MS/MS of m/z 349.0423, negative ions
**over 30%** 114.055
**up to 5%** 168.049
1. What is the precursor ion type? [M-H]-
2. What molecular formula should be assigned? C16H15ClN2O3S
3. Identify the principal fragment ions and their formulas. 114.055 C5H8NO2-
4. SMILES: O=C(O)C1CCCN1C(=O)Cc1csc(-c2ccccc2Cl)n1
5. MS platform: Bruker timsTOF Pro 2
6. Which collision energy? 60 eV
7. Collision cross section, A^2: 186.1
